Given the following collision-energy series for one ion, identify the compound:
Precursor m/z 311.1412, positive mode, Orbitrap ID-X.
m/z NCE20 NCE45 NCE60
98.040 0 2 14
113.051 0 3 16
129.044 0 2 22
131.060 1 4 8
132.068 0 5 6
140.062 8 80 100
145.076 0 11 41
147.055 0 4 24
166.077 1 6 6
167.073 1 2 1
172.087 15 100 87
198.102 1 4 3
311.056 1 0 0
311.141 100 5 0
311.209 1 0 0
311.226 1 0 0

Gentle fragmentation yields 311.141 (C16H16FN6+) as the main ion, while stronger fragmentation makes 140.062 (C6H7FN3+) the main ion.
adduct	[M+H]+
fragments	172.087 C10H10N3+; 140.062 C6H7FN3+; 129.044 C8H5N2+
formula	C16H15FN6
smiles	Fc1cnc(N2CCN(c3cnc4ccccc4n3)CC2)nc1
